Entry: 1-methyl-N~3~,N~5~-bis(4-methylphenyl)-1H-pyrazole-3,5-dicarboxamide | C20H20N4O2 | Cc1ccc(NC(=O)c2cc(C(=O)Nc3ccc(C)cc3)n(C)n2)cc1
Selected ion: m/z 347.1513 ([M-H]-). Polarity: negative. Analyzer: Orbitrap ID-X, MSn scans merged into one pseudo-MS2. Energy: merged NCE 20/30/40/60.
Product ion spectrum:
* 65.0143(530)
* 81.0458(20) [C4H5N2-]
* 106.0661(96) [C7H8N-]
* 214.0987(999) [C12H12N3O-]
* 347.1506(120) [C20H19N4O2-]
